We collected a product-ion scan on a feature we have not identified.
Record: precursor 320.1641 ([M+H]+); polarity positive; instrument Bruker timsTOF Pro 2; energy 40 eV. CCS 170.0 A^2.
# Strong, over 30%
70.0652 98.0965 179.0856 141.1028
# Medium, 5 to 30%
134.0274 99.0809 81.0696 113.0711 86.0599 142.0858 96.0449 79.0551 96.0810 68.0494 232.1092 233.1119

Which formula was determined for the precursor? C13H26N3O4S+. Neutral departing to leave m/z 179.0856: C7H11NO2. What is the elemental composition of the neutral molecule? C13H25N3O4S. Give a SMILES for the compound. C1C(S(=O)(=O)NCC)CCN1C(=O)NCCC1CCOC1. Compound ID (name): 3-(ethylsulfamoyl)-N-[2-(oxolan-3-yl)ethyl]pyrrolidine-1-carboxamide.
